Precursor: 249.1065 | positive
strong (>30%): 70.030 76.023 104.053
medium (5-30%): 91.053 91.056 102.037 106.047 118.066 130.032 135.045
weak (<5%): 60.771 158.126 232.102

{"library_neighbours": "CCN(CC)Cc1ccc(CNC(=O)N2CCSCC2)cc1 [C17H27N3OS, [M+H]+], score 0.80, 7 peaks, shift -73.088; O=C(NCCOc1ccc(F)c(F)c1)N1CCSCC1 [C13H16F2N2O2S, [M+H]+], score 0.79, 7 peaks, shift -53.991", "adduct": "[M+H-CH3OH]+", "formula": "C14H20N2O2S", "precursor_ion": "C13H17N2OS+", "diagnostic_ions": "91.053 = benzyl/tropylium", "groups": "methoxy, urea, thioether, benzene ring", "smiles": "COCc1ccc(CNC(=O)N2CCSCC2)cc1", "instrument": "Bruker timsTOF Pro 2", "collision_energy": "40 eV", "ccs": "157.1"}
